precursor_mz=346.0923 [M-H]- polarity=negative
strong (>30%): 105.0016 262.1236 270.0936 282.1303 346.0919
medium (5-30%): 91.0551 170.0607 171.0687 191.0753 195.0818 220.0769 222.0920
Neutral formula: C18H18FNO3S. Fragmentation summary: 282.1303 C18H17FNO-; 262.1236 C18H16NO-; 222.0920 C15H12NO-; 220.0769 C15H10NO-; 171.0687 C11H9NO-; 170.0607 C11H8NO-; 105.0016 C3H5O2S-; 91.0551 C7H7-. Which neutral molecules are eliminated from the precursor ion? O2S (sulfur dioxide) to 282.1303. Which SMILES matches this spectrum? O=C(NC(Cc1ccccc1)c1ccccc1F)C1CCS1(=O)=O. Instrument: Bruker timsTOF Pro 2. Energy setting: 20 eV. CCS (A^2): 178.3.
